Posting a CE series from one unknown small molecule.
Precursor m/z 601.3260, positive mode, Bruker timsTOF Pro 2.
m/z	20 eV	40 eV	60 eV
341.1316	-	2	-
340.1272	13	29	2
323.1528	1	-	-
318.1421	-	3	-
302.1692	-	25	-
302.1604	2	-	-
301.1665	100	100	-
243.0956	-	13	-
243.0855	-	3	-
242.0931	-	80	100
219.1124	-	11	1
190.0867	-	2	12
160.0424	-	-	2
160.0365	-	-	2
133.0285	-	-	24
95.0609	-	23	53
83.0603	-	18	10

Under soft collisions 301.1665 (C16H21N4O2+) leads; under hard collisions 242.0931 (C13H12N3O2+) leads.
Q: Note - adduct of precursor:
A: [2M+H]+
Q: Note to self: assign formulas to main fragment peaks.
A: 301.1665 C16H21N4O2+, 242.0931 C13H12N3O2+, 219.1124 C12H15N2O2+, 190.0867 C11H12NO2+, 133.0285 C8H5O2+, 95.0609 C5H7N2+, 83.0603 C4H7N2+
Q: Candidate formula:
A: C16H20N4O2
Q: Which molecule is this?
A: N1-[(1-methyl-1H-pyrazol-4-yl)methyl]-N3-propylbenzene-1,3-dicarboxamide
Q: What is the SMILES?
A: c1(CNC(=O)c2cccc(C(=O)NCCC)c2)cnn(C)c1
